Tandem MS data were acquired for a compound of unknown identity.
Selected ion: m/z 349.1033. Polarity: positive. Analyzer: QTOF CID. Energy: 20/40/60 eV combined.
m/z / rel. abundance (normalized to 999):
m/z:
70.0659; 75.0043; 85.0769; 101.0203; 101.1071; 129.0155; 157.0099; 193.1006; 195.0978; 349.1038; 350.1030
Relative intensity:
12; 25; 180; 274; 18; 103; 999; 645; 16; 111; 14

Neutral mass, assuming [M+H]+: 349.1033 - 1.0073 = 348.0960 Da.
formula_candidates=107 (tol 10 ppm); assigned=C14H18F2N2O4S; error=+1.4 ppm; rdbe=6
Subformula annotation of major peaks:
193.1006 C7H17N2O2S+, loss of C7H2F2O2
157.0099 C7H3F2O2+, loss of C7H16N2O2S
129.0155 C6H3F2O+, loss of C8H16N2O3S
101.0203 C5H3F2+, loss of C9H16N2O4S
Parts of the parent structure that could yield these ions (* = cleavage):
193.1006 *N1CCN(S(=O)(=O)CC)CC1C
157.0099 *C(=O)c1cc(F)cc(F)c1O
129.0155 *c1cc(F)cc(F)c1O
Verdict: 2-[(2R)-4-(ethanesulfonyl)-2-methylpiperazine-1-carbonyl]-4,6-difluorophenol, formula C14H18F2N2O4S, SMILES C1CN(S(=O)(=O)CC)CC(C)N1C(=O)c1cc(F)cc(F)c1O.
